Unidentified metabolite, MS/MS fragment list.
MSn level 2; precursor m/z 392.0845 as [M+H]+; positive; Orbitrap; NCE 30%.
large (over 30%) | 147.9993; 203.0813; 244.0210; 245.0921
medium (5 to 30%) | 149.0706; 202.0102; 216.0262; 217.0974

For [M+H]+ the neutral molecule weighs 392.0845 - 1.0073 = 391.0772.
formula_candidates=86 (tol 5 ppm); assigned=C16H17N5O3S2; error=-0.1 ppm; rdbe=11
Interpreting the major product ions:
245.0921 C13H13N2O3+, loss of C3H5N3S2
217.0974 C12H13N2O2+, loss of C4H5N3OS2
216.0262 C7H10N3OS2+, loss of C9H8N2O2
203.0813 C11H11N2O2+, loss of C5H7N3OS2
202.0102 C6H8N3OS2+, loss of C10H10N2O2
149.0706 C8H9N2O+, loss of C8H9N3O2S2
147.9993 C3H6N3S2+, loss of C13H12N2O3
Observed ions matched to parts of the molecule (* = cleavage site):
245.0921 *C(=O)CCCc1nc(-c2ccccc2OC)no1
217.0974 *CCCc1nc(-c2ccccc2OC)no1
216.0262 *CCCC(=O)Nc1nnc(SC)s1
203.0813 *CCc1nc(-c2ccccc2OC)no1
Match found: C16H17N5O3S2 / COc1ccccc1-c1noc(CCCC(=O)Nc2nnc(SC)s2)n1
